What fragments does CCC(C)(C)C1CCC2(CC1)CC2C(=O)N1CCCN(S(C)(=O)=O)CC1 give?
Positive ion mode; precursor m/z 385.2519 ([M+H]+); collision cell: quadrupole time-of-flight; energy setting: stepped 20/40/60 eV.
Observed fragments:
81.0703 <7> [C6H9+] 91.0547 <6> [C7H7+] 95.0860 <8> [C7H11+] 105.0703 <6> [C8H9+] 109.1017 <13> [C8H13+] 119.0861 <6> [C9H11+] 123.1173 <8> [C9H15+] 133.1019 <8> 179.0857 <40> 189.1647 <18> [C14H21+] 207.1751 <21> [C14H23O+] 385.2536 <100> [C20H37N2O3S+]
Collision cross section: 196.3
